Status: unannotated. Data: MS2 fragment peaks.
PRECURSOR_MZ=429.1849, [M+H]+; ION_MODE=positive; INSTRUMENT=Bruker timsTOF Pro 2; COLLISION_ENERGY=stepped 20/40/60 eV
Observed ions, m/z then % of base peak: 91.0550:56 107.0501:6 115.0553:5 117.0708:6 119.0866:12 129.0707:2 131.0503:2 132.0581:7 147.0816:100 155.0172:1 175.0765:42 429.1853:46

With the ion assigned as [M+H]+, the free molecule has mass 429.1849 - 1.0073 = 428.1776.
Elemental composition C23H28N2O4S (+1.5 ppm, RDBE 11), picked from 163 formulas within 10 ppm.
Product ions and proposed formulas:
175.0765 C11H11O2+, loss of C12H18N2O2S
147.0816 C10H11O+, loss of C13H18N2O3S
132.0581 C9H8O+, loss of C14H21N2O3S
119.0866 C9H11+, loss of C14H18N2O4S
91.0550 C7H7+, loss of C16H22N2O4S
Each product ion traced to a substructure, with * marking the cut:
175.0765 *C(=O)C1(c2ccccc2OC)CC1
147.0816 *C1(c2ccccc2OC)CC1
132.0581 *Oc1ccccc1C1(*)CC1
119.0866 *c1ccccc1C1(*)CC1
The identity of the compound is COc1ccccc1C1(C(=O)NC2CCN(S(=O)(=O)c3ccc(C)cc3)CC2)CC1, formula C23H28N2O4S.
